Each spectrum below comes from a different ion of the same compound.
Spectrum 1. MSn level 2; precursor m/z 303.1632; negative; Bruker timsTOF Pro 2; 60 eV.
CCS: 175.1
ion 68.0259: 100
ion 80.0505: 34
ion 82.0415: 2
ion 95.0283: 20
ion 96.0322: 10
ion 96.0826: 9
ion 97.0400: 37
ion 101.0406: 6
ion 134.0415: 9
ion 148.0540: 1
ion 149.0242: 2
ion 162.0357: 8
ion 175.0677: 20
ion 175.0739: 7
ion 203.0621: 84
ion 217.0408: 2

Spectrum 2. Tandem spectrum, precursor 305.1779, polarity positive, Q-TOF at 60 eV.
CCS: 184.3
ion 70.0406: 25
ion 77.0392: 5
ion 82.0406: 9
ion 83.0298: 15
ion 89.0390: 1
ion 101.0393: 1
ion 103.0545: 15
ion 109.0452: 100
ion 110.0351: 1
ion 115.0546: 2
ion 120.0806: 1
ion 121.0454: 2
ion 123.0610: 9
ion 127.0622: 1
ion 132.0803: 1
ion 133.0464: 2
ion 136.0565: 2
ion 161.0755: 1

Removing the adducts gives 304.1705 from 303.1632 as [M-H]-, 304.1706 from 305.1779 as [M+H]+.
{"formula": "C16H21FN4O", "fragments": "from the [M+H]+ precursor, 123.0610 C8H8F+; 109.0452 C7H6F+; 103.0545 C8H7+; 70.0406 C2H4N3+", "smiles": "c1cc(F)ccc1C(CC(C)(C)C)NC(=O)Cn1ccnn1"}
